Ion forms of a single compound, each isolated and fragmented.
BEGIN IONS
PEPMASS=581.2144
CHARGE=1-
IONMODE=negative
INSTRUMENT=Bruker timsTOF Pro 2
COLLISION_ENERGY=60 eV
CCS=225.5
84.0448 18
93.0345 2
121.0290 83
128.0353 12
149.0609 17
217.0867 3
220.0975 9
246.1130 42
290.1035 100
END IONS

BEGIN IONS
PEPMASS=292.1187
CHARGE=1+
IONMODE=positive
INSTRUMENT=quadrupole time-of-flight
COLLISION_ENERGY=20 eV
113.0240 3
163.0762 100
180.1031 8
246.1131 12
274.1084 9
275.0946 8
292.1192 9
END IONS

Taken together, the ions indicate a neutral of 291.1108 from 581.2144 as [2M-H]-, 291.1114 from 292.1187 as [M+H]+.
formula: C15H17NO5
fragments: from the [M+H]+ precursor, 275.0946 C15H15O5+, 274.1084 C15H16NO4+, 246.1131 C14H16NO3+, 180.1031 C10H14NO2+, 163.0762 C10H11O2+
smiles: O=C(O)C1CC1C(=O)NCCc1ccc2c(c1)OCCO2
name: 2-{[2-(2,3-dihydro-1,4-benzodioxin-6-yl)ethyl]carbamoyl}cyclopropane-1-carboxylic acid
